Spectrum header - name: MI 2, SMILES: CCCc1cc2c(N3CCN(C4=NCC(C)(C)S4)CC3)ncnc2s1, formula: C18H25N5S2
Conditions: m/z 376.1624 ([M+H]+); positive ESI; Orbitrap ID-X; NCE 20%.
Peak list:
• 126.127 → 22
• 157.079 → 6
• 220.090 → 24
• 246.106 → 15
• 376.163 → 100
